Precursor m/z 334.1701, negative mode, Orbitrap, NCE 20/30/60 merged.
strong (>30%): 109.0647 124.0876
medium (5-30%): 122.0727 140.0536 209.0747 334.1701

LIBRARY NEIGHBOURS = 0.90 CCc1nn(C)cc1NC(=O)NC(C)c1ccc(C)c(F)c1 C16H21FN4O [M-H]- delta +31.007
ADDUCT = [M-H]-
FORMULA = C16H25N5OS
PRECURSOR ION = C16H24N5OS-
FRAGMENTS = 209.0747 C10H13N2OS-; 140.0536 C7H10NS-; 124.0876 C6H10N3-; 122.0727 C6H8N3-; 109.0647 C5H7N3-
GROUPS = urea; pyrazole; thiazole
SMILES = c1(NC(=O)NC(C)c2nc(C(C)(C)C)cs2)cc(CC)nn1C
NAME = 1-[1-(4-tert-butyl-1,3-thiazol-2-yl)ethyl]-3-(3-ethyl-1-methyl-1H-pyrazol-5-yl)urea
